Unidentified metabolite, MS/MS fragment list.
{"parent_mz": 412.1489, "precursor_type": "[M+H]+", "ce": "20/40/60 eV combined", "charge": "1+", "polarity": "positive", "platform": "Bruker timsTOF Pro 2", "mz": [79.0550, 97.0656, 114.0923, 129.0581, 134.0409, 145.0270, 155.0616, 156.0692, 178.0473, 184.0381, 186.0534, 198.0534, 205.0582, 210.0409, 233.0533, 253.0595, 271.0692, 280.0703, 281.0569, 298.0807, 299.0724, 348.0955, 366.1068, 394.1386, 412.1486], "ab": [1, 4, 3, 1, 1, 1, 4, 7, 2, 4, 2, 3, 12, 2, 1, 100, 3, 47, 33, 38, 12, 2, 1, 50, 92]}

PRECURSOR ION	C19H21F3N3O4+
FRAGMENTS	394.1386 C19H19F3N3O3+; 280.0703 C13H9F3N3O+; 253.0595 C12H8F3N2O+
FORMULA	C19H20F3N3O4
SMILES	Cc1cc(=O)c(C(=O)NC2(CCO)CCOC2)nn1-c1cccc(C(F)(F)F)c1
